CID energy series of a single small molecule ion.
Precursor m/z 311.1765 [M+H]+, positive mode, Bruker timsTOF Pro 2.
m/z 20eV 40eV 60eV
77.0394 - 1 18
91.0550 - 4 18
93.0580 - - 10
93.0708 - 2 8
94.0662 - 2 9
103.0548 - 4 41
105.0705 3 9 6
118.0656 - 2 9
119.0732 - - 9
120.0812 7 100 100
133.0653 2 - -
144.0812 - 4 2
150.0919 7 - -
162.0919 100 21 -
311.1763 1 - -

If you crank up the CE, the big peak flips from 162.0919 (C10H12NO+) to 120.0812 (C8H10N+).
- Interpreted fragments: 162.0919 C10H12NO+, 120.0812 C8H10N+, 103.0548 C8H7+, 93.0580 C6H7N+, 91.0550 C7H7+, 77.0394 C6H5+
- Determine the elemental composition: C19H22N2O2
- Connectivity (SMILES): CC(=O)Nc1cccc(C(C)NC(=O)CCc2ccccc2)c1
- Title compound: N-[1-(3-acetamidophenyl)ethyl]-3-phenylpropanamide
